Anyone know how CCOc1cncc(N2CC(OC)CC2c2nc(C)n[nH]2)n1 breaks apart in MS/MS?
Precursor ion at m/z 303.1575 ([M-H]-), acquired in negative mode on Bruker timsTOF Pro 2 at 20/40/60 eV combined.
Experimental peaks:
**above 30% of base peak** 110.0368; 138.0675; 271.1312; 303.1577
**5-30%** 96.0568; 109.0286; 120.0567; 122.0725; 137.0596; 147.0676; 152.0828; 241.0838
**below 5%** 108.0571; 134.0362
